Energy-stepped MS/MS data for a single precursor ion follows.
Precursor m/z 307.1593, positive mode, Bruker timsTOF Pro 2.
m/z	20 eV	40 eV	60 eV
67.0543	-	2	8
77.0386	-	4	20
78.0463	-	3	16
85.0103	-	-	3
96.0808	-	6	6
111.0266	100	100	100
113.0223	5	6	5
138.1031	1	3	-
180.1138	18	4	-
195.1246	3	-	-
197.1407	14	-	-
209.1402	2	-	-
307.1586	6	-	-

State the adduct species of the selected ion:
[M+H]+
Which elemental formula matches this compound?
C15H22N4OS
Predicted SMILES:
Cc1nc(CN2CCCC(NCc3ccc(C)s3)C2)no1
